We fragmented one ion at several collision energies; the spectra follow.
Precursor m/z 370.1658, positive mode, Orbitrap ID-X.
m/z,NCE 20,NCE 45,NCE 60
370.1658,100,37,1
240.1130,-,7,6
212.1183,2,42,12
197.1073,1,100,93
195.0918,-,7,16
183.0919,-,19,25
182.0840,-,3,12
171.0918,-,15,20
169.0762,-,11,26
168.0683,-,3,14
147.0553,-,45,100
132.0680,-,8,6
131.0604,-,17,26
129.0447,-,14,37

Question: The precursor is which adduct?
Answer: [M+H]+
Question: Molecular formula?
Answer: C22H19N5O
Question: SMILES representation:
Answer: c1cc2cccnc2nc1C1CCN(C(=O)c2cnc3ccccc3n2)CC1
Question: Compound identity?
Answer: 2-[1-(quinoxaline-2-carbonyl)piperidin-4-yl]-1,8-naphthyridine
